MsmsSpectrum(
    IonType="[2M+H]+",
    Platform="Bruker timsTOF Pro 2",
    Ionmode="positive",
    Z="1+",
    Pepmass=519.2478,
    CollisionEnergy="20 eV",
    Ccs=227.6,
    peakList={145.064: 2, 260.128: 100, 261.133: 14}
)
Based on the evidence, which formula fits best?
C15H17NO3
Peak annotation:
260.128 C15H18NO3+
Structural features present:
carboxylic acid, amide, benzene ring, pyrrolidine
Title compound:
1-(2,3-dihydro-1H-indene-5-carbonyl)pyrrolidine-3-carboxylic acid
Write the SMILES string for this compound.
O=C(c1ccc2c(c1)CCC2)N1CCC(C(=O)O)C1
